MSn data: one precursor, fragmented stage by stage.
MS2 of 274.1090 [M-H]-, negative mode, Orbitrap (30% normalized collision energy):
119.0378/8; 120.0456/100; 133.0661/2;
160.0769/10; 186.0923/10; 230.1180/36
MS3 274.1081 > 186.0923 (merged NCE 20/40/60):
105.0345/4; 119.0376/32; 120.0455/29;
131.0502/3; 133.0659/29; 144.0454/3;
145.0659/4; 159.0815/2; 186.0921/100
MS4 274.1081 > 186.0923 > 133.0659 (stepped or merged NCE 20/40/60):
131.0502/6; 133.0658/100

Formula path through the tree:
C15H16NO4- -(C3H4O3)-> C12H12NO- -(C3H3N)-> C9H9O-
1. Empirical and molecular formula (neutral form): C15H17NO4
2. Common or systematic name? Obscurolide A2
3. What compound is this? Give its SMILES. CC(O)C=CC1OC(=O)CC1Nc1ccc(C=O)cc1
